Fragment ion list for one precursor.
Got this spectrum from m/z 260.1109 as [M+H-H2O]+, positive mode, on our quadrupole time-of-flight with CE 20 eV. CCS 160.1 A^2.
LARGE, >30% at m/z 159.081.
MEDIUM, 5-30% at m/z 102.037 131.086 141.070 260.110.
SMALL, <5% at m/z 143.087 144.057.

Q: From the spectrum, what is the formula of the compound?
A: C15H19NO2S
Q: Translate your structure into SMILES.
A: Cc1ccccc1C1CC1C(=O)NC1CCS(=O)C1
